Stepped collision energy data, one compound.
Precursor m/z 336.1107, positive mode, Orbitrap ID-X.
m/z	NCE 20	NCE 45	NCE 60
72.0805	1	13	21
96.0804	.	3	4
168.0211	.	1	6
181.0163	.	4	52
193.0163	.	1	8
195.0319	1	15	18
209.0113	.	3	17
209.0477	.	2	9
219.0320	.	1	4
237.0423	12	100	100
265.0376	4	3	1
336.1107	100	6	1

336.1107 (C16H19ClN3O3+) dominates at low energy and 237.0423 (C11H10ClN2O2+) at high energy.
1. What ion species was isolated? [M+H]+
2. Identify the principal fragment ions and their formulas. 237.0423 C11H10ClN2O2+, 209.0113 C9H6ClN2O2+, 195.0319 C9H8ClN2O+, 181.0163 C8H6ClN2O+, 72.0805 C4H10N+
3. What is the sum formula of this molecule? C16H18ClN3O3
4. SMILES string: O=C(C1CN(c2nc3cc(Cl)ccc3o2)CCO1)N1CCCC1
